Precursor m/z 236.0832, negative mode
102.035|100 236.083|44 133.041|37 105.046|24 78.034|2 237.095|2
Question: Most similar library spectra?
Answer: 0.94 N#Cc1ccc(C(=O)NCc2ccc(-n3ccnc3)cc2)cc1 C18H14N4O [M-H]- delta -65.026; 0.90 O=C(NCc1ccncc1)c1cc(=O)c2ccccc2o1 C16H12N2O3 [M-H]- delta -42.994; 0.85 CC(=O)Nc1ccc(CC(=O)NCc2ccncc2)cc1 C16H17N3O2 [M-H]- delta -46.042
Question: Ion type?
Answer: [M-H]-
Question: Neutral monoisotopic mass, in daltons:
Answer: 237.0902
Question: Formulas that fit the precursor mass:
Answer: C6H13ClFN7 (-0.1 ppm), C14H11N3O (+1.1 ppm), C13H16ClNO (-6.6 ppm); 9 CHNOPSFCl formulas within 10 ppm
Question: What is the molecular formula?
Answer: C14H11N3O
Question: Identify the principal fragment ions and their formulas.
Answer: 133.041 C7H5N2O-, 105.046 C6H5N2-, 102.035 C7H4N-
Question: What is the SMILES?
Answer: N#Cc1cccc(C(=O)NCc2ccncc2)c1
Question: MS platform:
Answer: Bruker timsTOF Pro 2
Question: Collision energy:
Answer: stepped 20/40/60 eV
Question: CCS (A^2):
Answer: 155.9
